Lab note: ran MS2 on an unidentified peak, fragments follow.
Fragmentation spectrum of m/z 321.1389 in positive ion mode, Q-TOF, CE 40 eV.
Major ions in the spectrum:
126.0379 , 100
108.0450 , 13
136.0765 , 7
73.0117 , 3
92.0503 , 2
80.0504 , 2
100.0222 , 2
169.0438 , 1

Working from [M+H]+: M = 321.1389 - 1.0073 = 320.1316 Da.
At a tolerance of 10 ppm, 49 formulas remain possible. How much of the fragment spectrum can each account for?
C12H21FN4O3S -0.7 ppm, 100%
C15H20N4O2S +2.9 ppm, 100%
C10H21ClN8S +5.6 ppm, 100%
C12H24N4O2S2 -7.6 ppm, 100%
C10H18F2N8S -8.4 ppm, 100%
Candidates C15H20N4O2S and C10H21ClN8S explain the spectrum equally; C15H20N4O2S is correct (+2.9 ppm, RDBE 8).
Proposed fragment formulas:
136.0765 C8H10NO+, loss of C7H11N3OS
126.0379 C6H8NS+, loss of C9H13N3O2
108.0450 C6H6NO+, loss of C9H15N3OS
Structural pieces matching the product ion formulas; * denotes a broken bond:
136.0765 *Cc1cccnc1OCC
126.0379 *C(C)c1nc(C)cs1
Formula C15H20N4O2S - structure CCOc1ncccc1CNC(=O)NC(C)c1nc(C)cs1.
